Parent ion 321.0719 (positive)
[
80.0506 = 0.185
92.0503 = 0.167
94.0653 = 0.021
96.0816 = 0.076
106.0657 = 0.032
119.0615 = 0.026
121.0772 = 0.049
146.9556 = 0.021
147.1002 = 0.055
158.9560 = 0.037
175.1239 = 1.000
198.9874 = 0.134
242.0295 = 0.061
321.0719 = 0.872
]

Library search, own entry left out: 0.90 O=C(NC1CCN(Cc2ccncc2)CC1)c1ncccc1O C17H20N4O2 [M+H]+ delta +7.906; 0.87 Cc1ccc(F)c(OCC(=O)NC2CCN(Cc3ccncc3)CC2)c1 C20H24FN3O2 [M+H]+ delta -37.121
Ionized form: [M+H]+
Monoisotopic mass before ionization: 320.0637
Predicted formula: C14H17BrN4
Annotate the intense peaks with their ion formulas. 198.9874 C7H8BrN2+; 175.1239 C11H15N2+; 96.0816 C6H10N+; 92.0503 C6H6N+; 80.0506 C5H6N+
SMILES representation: Brc1cnn(C2CCN(Cc3ccncc3)CC2)c1
Which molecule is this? 4-{[4-(4-bromo-1H-pyrazol-1-yl)piperidin-1-yl]methyl}pyridine
MS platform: Bruker timsTOF Pro 2
Collision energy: stepped 20/40/60 eV
